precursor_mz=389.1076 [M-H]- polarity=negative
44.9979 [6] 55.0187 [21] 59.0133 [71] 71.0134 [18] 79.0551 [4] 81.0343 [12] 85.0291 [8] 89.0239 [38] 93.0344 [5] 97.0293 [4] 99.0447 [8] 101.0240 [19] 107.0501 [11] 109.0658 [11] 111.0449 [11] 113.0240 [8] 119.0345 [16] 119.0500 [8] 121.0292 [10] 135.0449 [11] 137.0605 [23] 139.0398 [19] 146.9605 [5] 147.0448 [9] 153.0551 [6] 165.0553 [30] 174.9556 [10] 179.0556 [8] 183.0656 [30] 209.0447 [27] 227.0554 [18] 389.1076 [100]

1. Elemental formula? C16H22O11
2. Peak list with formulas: 183.0656 C9H11O4-, 89.0239 C3H5O3-, 59.0133 C2H3O2-
3. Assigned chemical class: Terpene glycosides
4. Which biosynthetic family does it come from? Terpenoids / Monoterpenoids / Iridoids monoterpenoids
5. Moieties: carboxylic acid; alcohol; glycoside
6. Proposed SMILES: C1(OC2OC(CO)C(O)C(O)C2O)OC=C(C(=O)O)C2C(O)C=C(CO)C12
7. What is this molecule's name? Deacetylasperulosidic acid
8. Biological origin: Paederia scandens, Paederia foetida, among others
9. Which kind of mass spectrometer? Orbitrap ID-X, MSn scans merged into one pseudo-MS2
10. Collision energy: merged NCE 20/30/40/60
